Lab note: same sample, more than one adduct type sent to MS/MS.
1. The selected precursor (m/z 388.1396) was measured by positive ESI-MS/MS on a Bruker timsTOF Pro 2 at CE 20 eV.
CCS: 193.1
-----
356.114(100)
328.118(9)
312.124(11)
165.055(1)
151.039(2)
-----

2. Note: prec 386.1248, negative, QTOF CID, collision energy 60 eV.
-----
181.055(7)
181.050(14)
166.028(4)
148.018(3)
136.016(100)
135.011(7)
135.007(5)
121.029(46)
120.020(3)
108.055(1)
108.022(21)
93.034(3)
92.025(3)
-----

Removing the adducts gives 387.1323 from 388.1396 as [M+H]+, 387.1321 from 386.1248 as [M-H]-.
Q: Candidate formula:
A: C20H21NO7
Q: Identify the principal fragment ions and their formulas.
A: from the [M+H]+ precursor, 356.114 C19H18NO6+; 328.118 C18H18NO5+; 312.124 C18H18NO4+
Q: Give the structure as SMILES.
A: COC(=O)c1ccc(OC)cc1OCC(=O)Nc1ccc2c(c1)OCCCO2
